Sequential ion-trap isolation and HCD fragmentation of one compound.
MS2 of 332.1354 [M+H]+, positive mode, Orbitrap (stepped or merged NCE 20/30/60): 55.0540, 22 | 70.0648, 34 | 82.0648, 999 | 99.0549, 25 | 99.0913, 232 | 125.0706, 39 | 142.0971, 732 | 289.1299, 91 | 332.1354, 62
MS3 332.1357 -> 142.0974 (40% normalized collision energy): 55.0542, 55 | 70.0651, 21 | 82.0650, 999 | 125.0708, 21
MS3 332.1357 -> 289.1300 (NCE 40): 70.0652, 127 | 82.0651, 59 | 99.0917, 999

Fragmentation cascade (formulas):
C15H18N5O4+ -(C9H6N2O3)-> C6H12N3O+
C15H18N5O4+ -(CHNO)-> C14H17N4O3+
{"formula": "C15H17N5O4", "smiles": "NC(=O)NC1CCN(Cc2nc(-c3ccc4c(c3)OCO4)no2)C1"}
